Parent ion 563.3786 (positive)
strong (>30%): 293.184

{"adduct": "[2M+Na]+", "formula": "C14H26N2O3", "fragments": "293.184 C14H26N2NaO3+", "instrument": "Bruker timsTOF Pro 2", "collision_energy": "40 eV", "ccs": "241.1"}
